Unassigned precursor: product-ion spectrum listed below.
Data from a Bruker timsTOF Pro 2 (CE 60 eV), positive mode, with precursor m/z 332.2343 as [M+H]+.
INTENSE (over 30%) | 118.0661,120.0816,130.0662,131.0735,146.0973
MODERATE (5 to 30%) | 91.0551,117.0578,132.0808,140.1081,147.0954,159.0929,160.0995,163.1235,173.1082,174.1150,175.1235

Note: [M+H]+ assumed; M = 332.2343 - 1.0073 = 331.2270 Da.
At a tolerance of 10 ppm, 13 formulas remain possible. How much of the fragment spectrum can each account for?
C19H29N3O2 +3.2 ppm, 97%
C12H26FN9O +7.8 ppm, 47%
C24H29N -9.0 ppm, 76%
Second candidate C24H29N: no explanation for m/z 175.1235. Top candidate C19H29N3O2: C11H15N2+.
In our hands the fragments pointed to C19H29N3O2: +3.2 ppm, RDBE 7.
What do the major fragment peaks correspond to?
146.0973 C10H12N+, loss of C9H18N2O2
131.0735 C9H9N+, loss of C10H21N2O2
130.0662 C9H8N+, loss of C10H22N2O2
120.0816 C8H10N+, loss of C11H20N2O2
118.0661 C8H8N+, loss of C11H22N2O2
Conclusion: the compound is c1cccc(N2CCN(C(=O)C(C)C)CC2)c1CNC(=O)C(C)C, formula C19H29N3O2.
